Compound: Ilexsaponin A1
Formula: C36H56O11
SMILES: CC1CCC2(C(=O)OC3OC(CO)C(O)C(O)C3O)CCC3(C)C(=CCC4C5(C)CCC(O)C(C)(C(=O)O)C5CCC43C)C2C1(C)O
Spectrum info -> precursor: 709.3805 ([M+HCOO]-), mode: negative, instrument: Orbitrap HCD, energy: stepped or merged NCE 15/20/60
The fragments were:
{"mzs": [421.308, 439.322, 483.312, 501.321, 663.375],
 "intensities": [34, 38, 39, 43, 100]}
